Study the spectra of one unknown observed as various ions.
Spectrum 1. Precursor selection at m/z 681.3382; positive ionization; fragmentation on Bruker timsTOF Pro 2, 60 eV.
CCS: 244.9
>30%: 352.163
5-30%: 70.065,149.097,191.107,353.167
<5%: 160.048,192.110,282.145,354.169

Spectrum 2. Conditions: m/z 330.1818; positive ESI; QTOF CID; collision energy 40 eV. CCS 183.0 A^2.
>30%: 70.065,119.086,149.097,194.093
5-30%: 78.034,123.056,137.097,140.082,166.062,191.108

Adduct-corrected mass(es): 329.1745 from 681.3382 as [2M+Na]+, 329.1745 from 330.1818 as [M+H]+.
Neutral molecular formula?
C18H23N3O3
Can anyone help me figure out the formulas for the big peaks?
from the [2M+Na]+ precursor, 352.163 C18H23N3NaO3+; 191.107 C12H15O2+; 149.097 C10H13O+; 70.065 C4H8N+
Structure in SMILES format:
Cc1cc(C)c(C)c(OCCC(=O)N2CCCC2c2ncon2)c1
State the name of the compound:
1-[2-(1,2,4-oxadiazol-3-yl)pyrrolidin-1-yl]-3-(2,3,5-trimethylphenoxy)propan-1-one
